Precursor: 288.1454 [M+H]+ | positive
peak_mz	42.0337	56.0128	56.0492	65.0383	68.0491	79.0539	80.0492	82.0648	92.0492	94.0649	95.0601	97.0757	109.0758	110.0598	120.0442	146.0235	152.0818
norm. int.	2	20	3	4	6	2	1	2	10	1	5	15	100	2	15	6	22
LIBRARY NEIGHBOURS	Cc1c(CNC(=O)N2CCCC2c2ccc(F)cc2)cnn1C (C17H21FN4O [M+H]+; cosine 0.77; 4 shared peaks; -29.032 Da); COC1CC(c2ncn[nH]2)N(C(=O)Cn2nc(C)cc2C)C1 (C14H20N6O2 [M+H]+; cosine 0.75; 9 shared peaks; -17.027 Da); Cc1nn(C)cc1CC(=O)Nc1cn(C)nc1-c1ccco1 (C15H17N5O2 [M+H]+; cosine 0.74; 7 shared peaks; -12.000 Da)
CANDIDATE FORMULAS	C14H17N5O2 (-0.4 ppm), C8H23Cl2N7 (-3.7 ppm), C9H17F4N5O (+4.2 ppm); 10 CHNOPSFCl formulas within 5 ppm
FORMULA	C14H17N5O2
PRECURSOR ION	C14H18N5O2+
SMILES	Cn1nc(C)cc1CNC(=O)Nc1ccc(C(N)=O)cc1
INSTRUMENT	Orbitrap ID-X
COLLISION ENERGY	60% (normalized)
